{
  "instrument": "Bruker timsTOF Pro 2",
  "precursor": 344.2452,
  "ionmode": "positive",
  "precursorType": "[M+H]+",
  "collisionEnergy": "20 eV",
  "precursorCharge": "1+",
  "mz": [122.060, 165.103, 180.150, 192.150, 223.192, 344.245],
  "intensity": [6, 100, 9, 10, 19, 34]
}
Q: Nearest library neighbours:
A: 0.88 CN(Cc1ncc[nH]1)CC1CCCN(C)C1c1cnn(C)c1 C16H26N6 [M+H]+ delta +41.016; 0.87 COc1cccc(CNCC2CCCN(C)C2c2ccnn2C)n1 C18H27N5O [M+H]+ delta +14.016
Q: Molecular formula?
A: C19H29N5O
Q: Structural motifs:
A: tertiary amine; pyridine; piperidine; pyrazole
Q: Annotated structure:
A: Cc1ccc(O)c(CN(C)CC2CCCN(C)C2c2ccnn2C)n1
